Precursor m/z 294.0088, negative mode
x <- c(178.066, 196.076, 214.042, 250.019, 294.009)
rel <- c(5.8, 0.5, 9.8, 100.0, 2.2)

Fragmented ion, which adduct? [M-H]-. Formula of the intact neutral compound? C14H11Cl2NO2. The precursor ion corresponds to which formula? C14H10Cl2NO2-. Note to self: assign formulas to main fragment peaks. 250.019 C13H10Cl2N-; 214.042 C13H9ClN-; 178.066 C13H8N-. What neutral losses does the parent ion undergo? CO2 (carbon dioxide) to 250.019. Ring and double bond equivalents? 9. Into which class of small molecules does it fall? Halobenzenes. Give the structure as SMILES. O=C(O)Cc1ccccc1Nc1c(Cl)cccc1Cl. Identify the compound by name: diclofenac. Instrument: Orbitrap ID-X, MSn scans merged into one pseudo-MS2. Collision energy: NCE 15/20/40/60 merged.
